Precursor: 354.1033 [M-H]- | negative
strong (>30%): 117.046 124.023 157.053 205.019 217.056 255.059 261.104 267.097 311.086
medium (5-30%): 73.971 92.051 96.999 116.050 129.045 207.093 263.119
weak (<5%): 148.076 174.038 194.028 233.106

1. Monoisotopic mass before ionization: 355.1103
2. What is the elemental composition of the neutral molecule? C17H17N5O2S
3. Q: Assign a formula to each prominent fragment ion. 217.056 C10H9N4S-; 205.019 C8H5N4OS-; 157.053 C8H5N4-; 116.050 C8H6N-; 92.051 C6H6N-
4. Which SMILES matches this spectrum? CC(C(=O)Nc1ccccc1)S(=O)Cc1nnnn1-c1ccccc1
5. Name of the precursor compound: N-phenyl-2-[(1-phenyl-1H-1,2,3,4-tetrazol-5-yl)methanesulfinyl]propanamide
6. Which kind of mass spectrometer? Bruker timsTOF Pro 2
7. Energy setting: 20 eV
8. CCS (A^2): 176.5
